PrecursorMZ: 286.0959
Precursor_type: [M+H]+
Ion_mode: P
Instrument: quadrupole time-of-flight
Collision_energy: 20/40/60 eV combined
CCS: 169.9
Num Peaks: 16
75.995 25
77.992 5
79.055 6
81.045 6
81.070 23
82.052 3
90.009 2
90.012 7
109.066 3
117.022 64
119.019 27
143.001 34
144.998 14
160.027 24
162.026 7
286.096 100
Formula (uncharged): C12H16ClN3O3. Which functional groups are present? carboxylic acid; amide; pyrazole; aryl chloride. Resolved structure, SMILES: O=C(NC1CCC(C(=O)O)CC1)c1c(Cl)cnn1C.
